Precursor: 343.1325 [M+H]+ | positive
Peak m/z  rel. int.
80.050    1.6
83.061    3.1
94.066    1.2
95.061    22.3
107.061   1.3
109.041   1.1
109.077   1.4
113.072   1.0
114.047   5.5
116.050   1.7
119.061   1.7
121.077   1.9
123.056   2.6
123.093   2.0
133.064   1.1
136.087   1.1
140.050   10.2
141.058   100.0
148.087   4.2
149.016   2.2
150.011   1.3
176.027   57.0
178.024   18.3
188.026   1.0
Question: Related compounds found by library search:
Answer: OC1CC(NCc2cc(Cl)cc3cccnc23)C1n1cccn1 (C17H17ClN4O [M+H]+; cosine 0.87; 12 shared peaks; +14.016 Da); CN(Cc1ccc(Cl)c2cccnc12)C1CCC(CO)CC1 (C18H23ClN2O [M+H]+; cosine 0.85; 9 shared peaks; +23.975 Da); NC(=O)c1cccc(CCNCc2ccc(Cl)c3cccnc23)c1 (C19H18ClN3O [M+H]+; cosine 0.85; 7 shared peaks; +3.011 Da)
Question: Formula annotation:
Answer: C18H19ClN4O
Question: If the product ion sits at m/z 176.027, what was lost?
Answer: C8H13N3O
Question: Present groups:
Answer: secondary amine, benzene ring, pyridine, pyrazole, aryl chloride
Question: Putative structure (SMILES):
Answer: Cn1nccc1C1OCCC1NCc1cc(Cl)cc2cccnc12
Question: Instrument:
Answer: Bruker timsTOF Pro 2
Question: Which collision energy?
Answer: 60 eV
Question: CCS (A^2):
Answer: 176.0
